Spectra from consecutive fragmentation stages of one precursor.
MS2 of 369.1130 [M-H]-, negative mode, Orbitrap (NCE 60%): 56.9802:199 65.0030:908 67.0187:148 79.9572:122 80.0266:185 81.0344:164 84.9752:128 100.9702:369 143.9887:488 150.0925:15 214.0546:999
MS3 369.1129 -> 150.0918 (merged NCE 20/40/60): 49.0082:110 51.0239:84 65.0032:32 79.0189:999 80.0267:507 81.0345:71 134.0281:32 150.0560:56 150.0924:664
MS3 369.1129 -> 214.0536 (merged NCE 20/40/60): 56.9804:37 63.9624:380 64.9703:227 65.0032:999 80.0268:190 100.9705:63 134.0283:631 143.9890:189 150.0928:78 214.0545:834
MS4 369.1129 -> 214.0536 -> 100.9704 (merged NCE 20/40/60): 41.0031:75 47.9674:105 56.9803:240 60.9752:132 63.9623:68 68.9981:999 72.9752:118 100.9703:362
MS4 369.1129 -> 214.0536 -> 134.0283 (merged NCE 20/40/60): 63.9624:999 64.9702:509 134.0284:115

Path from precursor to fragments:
C16H21N2O6S- -(C7H9NO5S)-> C9H12NO-
C16H21N2O6S- -(C7H9NO3)-> C9H12NO3S- -(C6H11NO)-> C3HO2S-
C16H21N2O6S- -(C7H9NO3)-> C9H12NO3S- -(C5H4O)-> C4H8NO2S-
- What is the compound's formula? C16H22N2O6S
- Molecular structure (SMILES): Cc1oc(C(=O)N2CCCC(C(=O)O)C2)cc1S(=O)(=O)N1CCCC1
